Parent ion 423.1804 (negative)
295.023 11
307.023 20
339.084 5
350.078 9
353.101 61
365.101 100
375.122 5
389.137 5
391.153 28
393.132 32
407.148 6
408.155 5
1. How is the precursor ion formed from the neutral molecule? [M-H]-
2. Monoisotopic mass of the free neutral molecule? 424.1886
3. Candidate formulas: C15H30Cl2N8O2 (+1.9 ppm), C25H28O6 (-2.2 ppm), C19H32ClF2N2O2P (+4.4 ppm); 74 CHNOPSFCl formulas within 5 ppm
4. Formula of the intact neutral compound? C25H28O6
5. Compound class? 1-benzopyrans
6. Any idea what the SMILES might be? O(C)c1cc2oc3cc(O)c(OC)c(CC=C(C)C)c3c(=O)c2c(O)c1CC=C(C)C
7. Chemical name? beta-Mangostin
8. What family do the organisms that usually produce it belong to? Clusiaceae
9. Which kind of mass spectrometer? Orbitrap ID-X
10. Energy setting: 45% (normalized)
